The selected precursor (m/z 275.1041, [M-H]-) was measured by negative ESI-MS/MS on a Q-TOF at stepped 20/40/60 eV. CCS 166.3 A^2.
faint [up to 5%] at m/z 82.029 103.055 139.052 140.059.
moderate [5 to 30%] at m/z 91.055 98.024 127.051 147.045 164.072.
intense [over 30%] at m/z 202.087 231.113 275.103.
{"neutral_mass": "276.1110", "formula": "C14H16N2O4", "smiles": "O=C1CC(C(=O)NC(Cc2ccccc2)C(=O)O)CN1"}
